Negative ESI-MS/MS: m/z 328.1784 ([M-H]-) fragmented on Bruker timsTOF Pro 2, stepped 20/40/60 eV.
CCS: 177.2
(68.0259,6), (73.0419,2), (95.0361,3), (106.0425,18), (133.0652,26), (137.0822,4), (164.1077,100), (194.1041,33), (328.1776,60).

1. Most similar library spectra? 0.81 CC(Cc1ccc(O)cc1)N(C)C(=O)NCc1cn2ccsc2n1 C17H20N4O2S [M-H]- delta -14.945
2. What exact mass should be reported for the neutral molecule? 329.1852
3. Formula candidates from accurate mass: C17H23N5O2 (+1.5 ppm), C17H31NOS2 (+2.9 ppm), C15H28N3O3P (-3.5 ppm), C9H27N7O4S (+3.5 ppm), C14H27N5O2S (-8.7 ppm); 26 CHNOPSFCl formulas within 10 ppm
4. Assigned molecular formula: C17H23N5O2
5. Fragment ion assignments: 194.1041 C8H12N5O-, 164.1077 C10H14NO-, 133.0652 C9H9O-
6. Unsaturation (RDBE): 9
7. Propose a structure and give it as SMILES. CC(Cc1ccc(O)cc1)N(C)C(=O)NC1CCCn2ncnc21
